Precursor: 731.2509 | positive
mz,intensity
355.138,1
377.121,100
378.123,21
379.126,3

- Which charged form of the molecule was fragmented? [2M+Na]+
- Neutral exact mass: 354.1304
- So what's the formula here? C16H17F3N4O2
- Instrument: Bruker timsTOF Pro 2
- Collision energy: 20 eV
- Collision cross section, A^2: 262.6
